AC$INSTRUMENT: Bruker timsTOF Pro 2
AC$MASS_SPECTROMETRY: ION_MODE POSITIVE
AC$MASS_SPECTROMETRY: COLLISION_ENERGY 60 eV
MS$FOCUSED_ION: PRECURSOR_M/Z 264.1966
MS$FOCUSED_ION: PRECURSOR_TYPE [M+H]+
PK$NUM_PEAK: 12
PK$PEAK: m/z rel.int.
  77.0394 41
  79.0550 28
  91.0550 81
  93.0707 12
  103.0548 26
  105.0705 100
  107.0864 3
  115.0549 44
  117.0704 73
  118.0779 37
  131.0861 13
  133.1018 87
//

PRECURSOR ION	C16H26NO2+
FORMULA	C16H25NO2
RDBE	5
GROUPS	alcohol, secondary amine, benzene ring
SMILES	Cc1cc(C)c(CNCC2(O)CCOCC2)cc1C
NAME	4-({[(2,4,5-trimethylphenyl)methyl]amino}methyl)oxan-4-ol
